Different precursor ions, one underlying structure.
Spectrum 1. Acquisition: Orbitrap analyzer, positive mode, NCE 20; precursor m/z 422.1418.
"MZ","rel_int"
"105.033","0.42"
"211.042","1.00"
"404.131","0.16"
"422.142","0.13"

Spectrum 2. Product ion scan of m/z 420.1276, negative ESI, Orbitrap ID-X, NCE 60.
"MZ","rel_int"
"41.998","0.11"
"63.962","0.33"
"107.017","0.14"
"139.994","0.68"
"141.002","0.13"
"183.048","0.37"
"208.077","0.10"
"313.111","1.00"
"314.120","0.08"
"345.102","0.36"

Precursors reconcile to 421.1345 from 422.1418 as [M+H]+, 421.1349 from 420.1276 as [M-H]-.
{"formula": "C24H23NO4S", "fragments": "from the [M-H]- precursor, 313.111 C21H15NO2-, 183.048 C9H11O2S-, 139.994 C6H4O2S-, 107.017 C3H7O2S-, 63.962 O2S-", "smiles": "c1cc(NC(=O)c2ccc(S(=O)(=O)C(C)C)cc2)c(C(=O)c2ccccc2)cc1C"}
